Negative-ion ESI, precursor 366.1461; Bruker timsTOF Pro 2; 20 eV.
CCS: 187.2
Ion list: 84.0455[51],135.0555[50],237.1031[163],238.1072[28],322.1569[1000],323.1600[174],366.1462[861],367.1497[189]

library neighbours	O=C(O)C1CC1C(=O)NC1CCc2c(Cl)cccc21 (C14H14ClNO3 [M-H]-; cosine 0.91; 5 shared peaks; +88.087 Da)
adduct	[M-H]-
formula	C20H21N3O4
groups	carboxylic acid; amide; lactam; benzene ring; pyridine
smiles	Cc1ncc(C(=O)O)cc1C(=O)NCc1ccc(CN2CCCC2=O)cc1
